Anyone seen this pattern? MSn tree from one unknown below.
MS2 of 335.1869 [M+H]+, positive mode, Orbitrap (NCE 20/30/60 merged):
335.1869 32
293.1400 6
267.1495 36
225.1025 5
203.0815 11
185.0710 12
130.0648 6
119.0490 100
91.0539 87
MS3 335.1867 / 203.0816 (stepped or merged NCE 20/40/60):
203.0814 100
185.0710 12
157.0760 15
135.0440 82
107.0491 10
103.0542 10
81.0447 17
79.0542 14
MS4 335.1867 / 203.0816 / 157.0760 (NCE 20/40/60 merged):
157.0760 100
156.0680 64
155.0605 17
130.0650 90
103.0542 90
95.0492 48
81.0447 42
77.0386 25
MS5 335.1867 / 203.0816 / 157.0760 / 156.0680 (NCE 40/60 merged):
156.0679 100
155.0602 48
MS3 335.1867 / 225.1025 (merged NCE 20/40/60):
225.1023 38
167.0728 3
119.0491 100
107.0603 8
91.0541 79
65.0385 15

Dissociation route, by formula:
C20H23N4O+, minus C6H10N2 gives C14H13N2O+
- Identify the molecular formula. C20H22N4O
- 2D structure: CC(C)N(Cc1ccccn1)C(=O)c1cccc(Cn2ccnc2)c1
- What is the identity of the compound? 3-[(1H-imidazol-1-yl)methyl]-N-(propan-2-yl)-N-[(pyridin-2-yl)methyl]benzamide
